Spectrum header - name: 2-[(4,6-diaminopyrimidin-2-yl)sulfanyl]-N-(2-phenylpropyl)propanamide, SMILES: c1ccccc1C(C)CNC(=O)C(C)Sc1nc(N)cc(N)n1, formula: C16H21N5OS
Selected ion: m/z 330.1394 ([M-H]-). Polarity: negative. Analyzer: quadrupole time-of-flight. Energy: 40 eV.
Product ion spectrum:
75.003 5 | 82.041 4 | 86.989 9 | 124.063 100 | 125.044 9 | 125.047 14 | 125.051 4 | 140.023 3 | 141.025 54 C4H5N4S- | 169.054 6 C6H9N4S-
CCS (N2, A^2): 178.1
